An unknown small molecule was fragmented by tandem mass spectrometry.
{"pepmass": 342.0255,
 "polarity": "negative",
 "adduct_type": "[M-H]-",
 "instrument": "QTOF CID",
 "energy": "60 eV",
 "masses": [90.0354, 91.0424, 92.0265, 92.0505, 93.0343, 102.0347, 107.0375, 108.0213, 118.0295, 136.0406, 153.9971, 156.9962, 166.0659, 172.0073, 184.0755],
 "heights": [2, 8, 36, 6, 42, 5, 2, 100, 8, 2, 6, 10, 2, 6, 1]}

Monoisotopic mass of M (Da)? 343.0326. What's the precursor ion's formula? C14H10F2NO5S-. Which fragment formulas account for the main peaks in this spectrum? 172.0073 C6H6NO3S-, 156.9962 C6H5O3S-, 153.9971 C6H4NO2S-, 118.0295 C7H4NO-, 93.0343 C6H5O-, 92.0505 C6H6N-, 92.0265 C6H4O-, 91.0424 C6H5N-. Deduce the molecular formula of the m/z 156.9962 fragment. C6H5O3S-. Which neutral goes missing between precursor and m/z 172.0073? C8H4F2O2. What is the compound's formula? C14H11F2NO5S. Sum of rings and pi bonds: 9. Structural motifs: carboxylic acid; aniline nitrogen; sulfonamide; benzene ring. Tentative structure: O=C(O)c1cccc(NS(=O)(=O)c2ccccc2OC(F)F)c1. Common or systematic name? 3-[2-(difluoromethoxy)benzenesulfonamido]benzoic acid.
